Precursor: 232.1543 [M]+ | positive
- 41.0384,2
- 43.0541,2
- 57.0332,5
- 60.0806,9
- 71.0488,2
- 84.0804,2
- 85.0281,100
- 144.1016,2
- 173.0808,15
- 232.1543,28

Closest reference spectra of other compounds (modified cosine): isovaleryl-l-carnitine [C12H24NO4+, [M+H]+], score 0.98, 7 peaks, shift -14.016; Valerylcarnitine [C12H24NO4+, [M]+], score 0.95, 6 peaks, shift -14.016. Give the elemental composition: C11H22NO4+. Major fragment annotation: 173.0808 C8H13O4+; 85.0281 C4H5O2+; 60.0806 C3H10N+; 57.0332 C3H5O+. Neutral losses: C3H9N (trimethylamine) to 173.0808. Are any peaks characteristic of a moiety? 85.0281 = acylcarnitine marker, 60.0806 = protonated trimethylamine. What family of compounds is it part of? Fatty acid esters. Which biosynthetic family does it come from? Fatty acids > Fatty esters. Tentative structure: CCCC(=O)OC(CC(=O)O)C[N+](C)(C)C. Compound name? O-Butanoylcarnitine. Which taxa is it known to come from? Homo sapiens, Caenorhabditis elegans. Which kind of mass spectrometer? Orbitrap ID-X. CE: merged NCE 20/30/60.
